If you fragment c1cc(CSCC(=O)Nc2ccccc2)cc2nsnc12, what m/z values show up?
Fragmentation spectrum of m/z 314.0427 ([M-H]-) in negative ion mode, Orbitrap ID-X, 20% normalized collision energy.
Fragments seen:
41.0031 [0.14]
92.0507 [0.10]
134.0613 [0.22]
161.0180 [0.09]
179.9823 [0.41]
195.0058 [0.59]
252.0605 [0.03]
280.0553 [1.00]
314.0431 [0.35]
